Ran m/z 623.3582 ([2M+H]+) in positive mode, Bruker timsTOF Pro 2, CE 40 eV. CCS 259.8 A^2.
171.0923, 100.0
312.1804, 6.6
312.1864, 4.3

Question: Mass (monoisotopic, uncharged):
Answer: 311.1746
Question: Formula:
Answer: C17H21N5O
Question: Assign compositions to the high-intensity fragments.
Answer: 312.1804 C17H22N5O+, 171.0923 C11H11N2+
Question: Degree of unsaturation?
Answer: 10
Question: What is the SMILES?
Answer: Cc1nn(-c2ccccc2)cc1CNc1nnc(C(C)(C)C)o1
Question: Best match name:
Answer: 5-tert-butyl-N-[(3-methyl-1-phenyl-1H-pyrazol-4-yl)methyl]-1,3,4-oxadiazol-2-amine
